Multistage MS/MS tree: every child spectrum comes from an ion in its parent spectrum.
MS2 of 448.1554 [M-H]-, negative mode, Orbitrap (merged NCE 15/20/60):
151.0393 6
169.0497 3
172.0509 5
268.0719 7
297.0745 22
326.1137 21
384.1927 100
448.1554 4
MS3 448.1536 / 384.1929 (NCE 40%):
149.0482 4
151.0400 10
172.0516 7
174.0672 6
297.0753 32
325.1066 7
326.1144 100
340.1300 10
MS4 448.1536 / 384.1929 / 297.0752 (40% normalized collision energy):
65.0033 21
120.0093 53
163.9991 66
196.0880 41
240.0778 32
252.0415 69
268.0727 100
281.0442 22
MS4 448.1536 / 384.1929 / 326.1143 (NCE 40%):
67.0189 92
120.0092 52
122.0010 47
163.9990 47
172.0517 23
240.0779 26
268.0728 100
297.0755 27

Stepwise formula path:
C21H26N3O6S-, minus O2S gives C21H26N3O4-, minus C4H10 gives C17H16N3O4-
Q: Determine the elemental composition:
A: C21H27N3O6S
Q: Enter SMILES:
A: CCOc1cc(C(=O)Nc2ccc3c(c2)N(C)S(=O)(=O)N3C)cc(OCC)c1OCC
